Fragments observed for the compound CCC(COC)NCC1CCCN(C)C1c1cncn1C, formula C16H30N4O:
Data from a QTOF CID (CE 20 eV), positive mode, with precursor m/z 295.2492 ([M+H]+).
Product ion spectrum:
Mz <- c(180.150, 116.107, 98.097, 295.248, 192.149, 110.097)
h <- c(100, 11, 9, 5, 4, 4)
